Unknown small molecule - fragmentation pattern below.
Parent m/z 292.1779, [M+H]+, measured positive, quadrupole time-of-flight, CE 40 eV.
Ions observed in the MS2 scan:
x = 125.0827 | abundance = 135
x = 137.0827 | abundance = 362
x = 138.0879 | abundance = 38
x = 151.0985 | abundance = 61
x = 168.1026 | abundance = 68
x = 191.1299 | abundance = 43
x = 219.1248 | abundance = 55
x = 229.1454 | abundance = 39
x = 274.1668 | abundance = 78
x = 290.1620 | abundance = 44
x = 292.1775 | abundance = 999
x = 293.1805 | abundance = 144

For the [M+H]+ case the neutral comes to 292.1779 - 1.0073 = 291.1706 Da.
10 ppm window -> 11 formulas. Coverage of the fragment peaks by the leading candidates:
C11H22FN5O3 -0.2 ppm, 23%
C14H21N5O2 +3.8 ppm, 83%
C9H19F2N9 -8.7 ppm, 60%
Fragment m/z 274.1668 (C14H20N5O+) is derivable from C14H21N5O2 only; C9H19F2N9 lacks the atoms for it.
Fragment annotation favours C14H21N5O2, with a +3.8 ppm error and RDBE of 7.
Breaking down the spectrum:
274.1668 C14H20N5O+, loss of water (H2O)
219.1248 C11H15N4O+, loss of C3H7NO
191.1299 C10H15N4+, loss of C4H7NO2
168.1026 C9H14NO2+, loss of C5H8N4
151.0985 C7H11N4+, loss of C7H11NO2
137.0827 C6H9N4+, loss of C8H13NO2
125.0827 C5H9N4+, loss of C9H13NO2
Annotated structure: 4-hydroxy-9-[6-(methylamino)pyrimidin-4-yl]-2,9-diazaspiro[5.5]undecan-1-one (C14H21N5O2), CNc1cc(N2CCC3(CC2)CC(O)CNC3=O)ncn1
